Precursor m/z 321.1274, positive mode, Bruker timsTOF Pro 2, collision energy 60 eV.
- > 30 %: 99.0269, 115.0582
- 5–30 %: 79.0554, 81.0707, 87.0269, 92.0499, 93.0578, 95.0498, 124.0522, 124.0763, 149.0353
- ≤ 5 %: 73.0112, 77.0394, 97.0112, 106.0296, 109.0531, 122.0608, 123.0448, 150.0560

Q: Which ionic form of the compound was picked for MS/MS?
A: [M+H]+
Q: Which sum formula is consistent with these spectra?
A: C16H20N2O3S
Q: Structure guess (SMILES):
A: COc1ccc(-c2noc(CC3CCSCC3)n2)c(OC)c1
